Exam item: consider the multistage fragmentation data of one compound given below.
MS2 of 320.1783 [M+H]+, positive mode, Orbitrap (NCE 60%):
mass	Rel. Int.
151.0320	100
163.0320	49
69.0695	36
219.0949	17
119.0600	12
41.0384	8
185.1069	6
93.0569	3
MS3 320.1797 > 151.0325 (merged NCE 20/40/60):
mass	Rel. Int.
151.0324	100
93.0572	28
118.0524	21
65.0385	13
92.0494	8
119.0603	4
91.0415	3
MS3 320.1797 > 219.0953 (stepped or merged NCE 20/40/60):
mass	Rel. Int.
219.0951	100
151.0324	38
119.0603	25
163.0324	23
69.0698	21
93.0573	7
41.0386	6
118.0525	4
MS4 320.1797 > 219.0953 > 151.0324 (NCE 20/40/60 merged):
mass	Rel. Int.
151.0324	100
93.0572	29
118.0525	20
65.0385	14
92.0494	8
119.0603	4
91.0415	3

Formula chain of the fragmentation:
C17H26N3OS+ -(C10H19NO)-> C7H7N2S+
C17H26N3OS+ -(C5H11NO)-> C12H15N2S+ -(C5H8)-> C7H7N2S+
1. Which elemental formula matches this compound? C17H25N3OS
2. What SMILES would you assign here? CCCCC(=O)NC(=S)Nc1ccccc1N1CCCCC1
